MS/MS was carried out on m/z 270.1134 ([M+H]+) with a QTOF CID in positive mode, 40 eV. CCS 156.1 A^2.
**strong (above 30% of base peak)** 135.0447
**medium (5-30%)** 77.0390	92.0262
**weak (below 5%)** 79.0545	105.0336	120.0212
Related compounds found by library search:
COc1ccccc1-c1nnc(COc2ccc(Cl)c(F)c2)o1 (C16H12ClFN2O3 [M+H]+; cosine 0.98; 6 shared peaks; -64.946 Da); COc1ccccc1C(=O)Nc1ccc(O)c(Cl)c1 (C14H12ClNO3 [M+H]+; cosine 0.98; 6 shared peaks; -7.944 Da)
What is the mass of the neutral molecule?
269.1052
Possible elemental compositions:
C11H18F3NOS (0.0 ppm), C9H21ClN3O2P (+0.5 ppm), C16H15NO3 (+3.5 ppm), C10H17F2NO5 (-5.0 ppm), C11H16ClN5O (+6.6 ppm); 21 CHNOPSFCl formulas within 10 ppm
Proposed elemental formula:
C16H15NO3
Annotated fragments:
135.0447 C8H7O2+; 92.0262 C6H4O+; 77.0390 C6H5+
2D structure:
c1ccc2c(c1)N(C(=O)c1ccccc1OC)CCO2
